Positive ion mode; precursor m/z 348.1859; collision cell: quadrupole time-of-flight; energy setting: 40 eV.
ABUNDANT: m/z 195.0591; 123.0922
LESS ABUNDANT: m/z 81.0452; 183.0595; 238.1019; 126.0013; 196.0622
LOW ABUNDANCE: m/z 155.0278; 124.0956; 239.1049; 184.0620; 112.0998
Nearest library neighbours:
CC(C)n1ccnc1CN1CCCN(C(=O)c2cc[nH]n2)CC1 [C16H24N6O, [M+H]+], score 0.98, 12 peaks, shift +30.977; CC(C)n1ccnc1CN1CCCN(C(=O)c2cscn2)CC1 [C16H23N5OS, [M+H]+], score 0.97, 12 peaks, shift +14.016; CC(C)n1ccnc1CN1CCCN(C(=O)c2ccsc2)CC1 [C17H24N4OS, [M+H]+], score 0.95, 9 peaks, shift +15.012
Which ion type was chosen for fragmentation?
[M+H]+
What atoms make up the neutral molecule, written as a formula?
C17H25N5OS
Putative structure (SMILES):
Cc1nc(C(=O)N2CCCN(Cc3nccn3C(C)C)CC2)cs1
Which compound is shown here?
1-(2-methyl-1,3-thiazole-4-carbonyl)-4-{[1-(propan-2-yl)-1H-imidazol-2-yl]methyl}-1,4-diazepane
